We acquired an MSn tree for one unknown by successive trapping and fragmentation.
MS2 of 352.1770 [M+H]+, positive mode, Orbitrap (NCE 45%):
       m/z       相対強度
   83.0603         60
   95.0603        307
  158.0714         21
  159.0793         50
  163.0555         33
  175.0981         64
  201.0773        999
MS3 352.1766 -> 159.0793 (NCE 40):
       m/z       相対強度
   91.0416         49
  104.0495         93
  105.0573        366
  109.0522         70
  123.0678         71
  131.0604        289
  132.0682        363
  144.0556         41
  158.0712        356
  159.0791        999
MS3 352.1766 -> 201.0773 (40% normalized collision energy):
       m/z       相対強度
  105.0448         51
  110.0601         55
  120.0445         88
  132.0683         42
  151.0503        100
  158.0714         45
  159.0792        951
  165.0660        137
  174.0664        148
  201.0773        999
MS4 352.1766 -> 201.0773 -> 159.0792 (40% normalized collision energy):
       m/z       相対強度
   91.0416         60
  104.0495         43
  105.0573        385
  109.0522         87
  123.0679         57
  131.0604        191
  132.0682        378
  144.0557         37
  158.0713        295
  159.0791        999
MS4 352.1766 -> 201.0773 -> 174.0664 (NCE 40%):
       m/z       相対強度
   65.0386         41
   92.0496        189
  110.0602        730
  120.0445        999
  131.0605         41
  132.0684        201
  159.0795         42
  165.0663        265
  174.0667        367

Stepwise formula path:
C19H22N5O2+ -(C10H13N2O2)-> C9H9N3+
C19H22N5O2+ -(C9H13NO)-> C10H9N4O+ -(CNO)-> C9H9N3+
C19H22N5O2+ -(C9H13NO)-> C10H9N4O+ -(CHN)-> C9H8N3O+
Composition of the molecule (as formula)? C19H21N5O2
What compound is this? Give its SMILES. COc1cccc(CCNC(=O)NCc2ccc(-n3ccnc3)nc2)c1
